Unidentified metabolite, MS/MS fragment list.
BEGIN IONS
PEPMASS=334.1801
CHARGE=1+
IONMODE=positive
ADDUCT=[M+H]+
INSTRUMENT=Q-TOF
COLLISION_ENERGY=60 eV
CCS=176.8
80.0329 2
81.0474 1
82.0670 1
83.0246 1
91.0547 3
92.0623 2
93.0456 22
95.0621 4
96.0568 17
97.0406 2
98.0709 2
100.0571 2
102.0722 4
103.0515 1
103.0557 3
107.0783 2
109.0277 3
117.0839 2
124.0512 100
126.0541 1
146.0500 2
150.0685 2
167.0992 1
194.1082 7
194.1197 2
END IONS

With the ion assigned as [M+H]+, the free molecule has mass 334.1801 - 1.0073 = 333.1728.
Taking C15H20FN7O from the 32 candidates at 10 ppm (+4.5 ppm error, RDBE 9).
My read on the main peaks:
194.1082 C10H13FN3+, loss of C5H8N4O
124.0512 C5H6N3O+, loss of C10H15FN4
102.0722 C5H9FN+, loss of C10H12N6O
Possible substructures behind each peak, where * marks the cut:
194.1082 *CC1CC(F)CN1Cc1cncnc1
124.0512 *C(=O)Nc1ccn(C)n1
The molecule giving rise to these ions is Cn1ccc(NC(=O)NCC2CC(F)CN2Cc2cncnc2)n1 (C15H20FN7O).
